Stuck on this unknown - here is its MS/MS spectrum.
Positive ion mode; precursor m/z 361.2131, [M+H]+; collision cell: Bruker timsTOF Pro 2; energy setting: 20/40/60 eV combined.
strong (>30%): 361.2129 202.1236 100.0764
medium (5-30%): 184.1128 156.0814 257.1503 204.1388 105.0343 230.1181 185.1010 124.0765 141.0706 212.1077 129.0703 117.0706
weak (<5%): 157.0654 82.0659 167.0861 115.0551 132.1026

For [M+H]+ the neutral molecule weighs 361.2131 - 1.0073 = 360.2058.
Within 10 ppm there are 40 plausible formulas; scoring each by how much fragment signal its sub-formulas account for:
C20H28N2O4 +2.5 ppm, 96%
C10H26F2N8O4 +3.7 ppm, 86%
C18H25FN6O -4.3 ppm, 95%
C16H24N8O2 +10.0 ppm, 96%
Both C20H28N2O4 and C16H24N8O2 annotate the same product ions, yet the formula is C20H28N2O4 (+2.5 ppm, RDBE 8).
Top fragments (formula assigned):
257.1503 C12H21N2O4+, loss of C8H8
204.1388 C13H18NO+, loss of C7H11NO3
202.1236 C13H16NO+, loss of C7H13NO3
184.1128 C13H14N+, loss of C7H15NO4
156.0814 C11H10N+, loss of C9H19NO4
105.0343 C7H5O+, loss of C13H24N2O3
100.0764 C5H10NO+, loss of C15H19NO3
Fragment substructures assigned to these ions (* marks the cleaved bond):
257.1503 *OC1CCCN(C(=O)NCC2CCC(CO)O2)C1*
204.1388 *N1CCCC2OC(c3ccccc3)CC21
202.1236 *N1CCCC2OC(c3ccccc3)CC21
105.0343 *OC(*)c1ccccc1
Record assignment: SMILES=O=C(NCC1CCC(CO)O1)N1CCCC2OC(c3ccccc3)CC21; formula=C20H28N2O4
